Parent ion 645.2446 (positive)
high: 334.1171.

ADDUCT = [2M+Na]+
FORMULA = C17H17N3O3
INSTRUMENT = Bruker timsTOF Pro 2
COLLISION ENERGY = 20/40/60 eV combined
CCS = 242.8
